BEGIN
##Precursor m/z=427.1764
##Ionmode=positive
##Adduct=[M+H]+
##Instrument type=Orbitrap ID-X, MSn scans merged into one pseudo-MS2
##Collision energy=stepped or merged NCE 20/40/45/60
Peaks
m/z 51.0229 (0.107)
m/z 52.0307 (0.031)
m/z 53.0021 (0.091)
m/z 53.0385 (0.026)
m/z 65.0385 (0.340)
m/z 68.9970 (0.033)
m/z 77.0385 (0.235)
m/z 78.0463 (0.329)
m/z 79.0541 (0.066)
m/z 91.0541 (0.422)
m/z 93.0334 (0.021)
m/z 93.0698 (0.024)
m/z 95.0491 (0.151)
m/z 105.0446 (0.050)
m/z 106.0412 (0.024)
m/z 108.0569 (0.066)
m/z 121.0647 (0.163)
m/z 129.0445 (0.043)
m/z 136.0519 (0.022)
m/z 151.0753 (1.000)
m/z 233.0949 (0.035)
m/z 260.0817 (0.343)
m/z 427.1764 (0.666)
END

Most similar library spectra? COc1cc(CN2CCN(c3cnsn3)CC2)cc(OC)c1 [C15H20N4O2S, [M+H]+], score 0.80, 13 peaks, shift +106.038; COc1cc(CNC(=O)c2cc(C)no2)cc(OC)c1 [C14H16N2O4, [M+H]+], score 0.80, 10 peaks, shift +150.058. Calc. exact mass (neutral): 426.1692. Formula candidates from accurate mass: C25H22N4O3 (-0.2 ppm), C19H29F3O5S (+0.8 ppm), C17H26N6O5S (+1.4 ppm), C20H31ClN4S2 (+2.9 ppm); 87 CHNOPSFCl formulas within 5 ppm. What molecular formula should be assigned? C25H22N4O3. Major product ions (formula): 260.0817 C16H10N3O+, 151.0753 C9H11O2+, 91.0541 C7H7+, 78.0463 C6H6+, 77.0385 C6H5+. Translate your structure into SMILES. c1cnccc1-c1nc(-c2ccccc2)ncc1C(=O)NCc1cc(OC)cc(OC)c1.
